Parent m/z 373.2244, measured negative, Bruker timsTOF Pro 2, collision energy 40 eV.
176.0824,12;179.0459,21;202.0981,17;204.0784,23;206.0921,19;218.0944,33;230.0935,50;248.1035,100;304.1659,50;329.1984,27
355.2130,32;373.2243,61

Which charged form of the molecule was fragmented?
[M-H]-
What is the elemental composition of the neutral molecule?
C20H30N4O3
Structure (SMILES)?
Cc1nc(N2CCOCC2)[nH]c(=O)c1CCC(=O)N(C1CC1)C(C)C1CC1
